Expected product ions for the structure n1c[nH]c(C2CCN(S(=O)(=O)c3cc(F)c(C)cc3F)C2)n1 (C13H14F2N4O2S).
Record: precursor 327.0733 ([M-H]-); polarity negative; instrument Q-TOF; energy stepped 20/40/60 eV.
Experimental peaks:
Dominant: 327.073, 307.067, 108.056. Intermediate: 127.036, 107.030, 94.041, 243.105, 137.082, 190.999, 135.068, 136.075. Minor: 206.008.
